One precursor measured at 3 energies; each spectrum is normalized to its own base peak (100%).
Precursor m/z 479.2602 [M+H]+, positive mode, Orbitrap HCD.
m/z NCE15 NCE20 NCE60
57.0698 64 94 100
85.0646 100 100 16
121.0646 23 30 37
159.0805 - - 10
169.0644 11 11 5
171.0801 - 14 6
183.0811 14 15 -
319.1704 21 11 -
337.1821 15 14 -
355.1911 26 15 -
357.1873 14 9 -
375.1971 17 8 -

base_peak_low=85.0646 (C5H9O+); base_peak_high=57.0698 (C4H9+)
{"formula": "C27H36F2O5", "smiles": "CCCCC(=O)OCC(=O)C1C(C)CC2C3CC(F)C4=CC(=O)C=CC4(C)C3(F)C(O)CC21C", "name": "diflucortolone valerate"}
